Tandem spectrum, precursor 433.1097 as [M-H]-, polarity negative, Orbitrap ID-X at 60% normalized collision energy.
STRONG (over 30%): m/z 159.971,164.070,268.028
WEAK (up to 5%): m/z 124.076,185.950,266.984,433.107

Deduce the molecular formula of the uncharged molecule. C22H24Cl2N2O3. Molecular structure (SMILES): O=C(Nc1ccc(Cl)c(Cl)c1)C1CCC(N2C(=O)C3C4CCC(C4)C3C2=O)CC1.
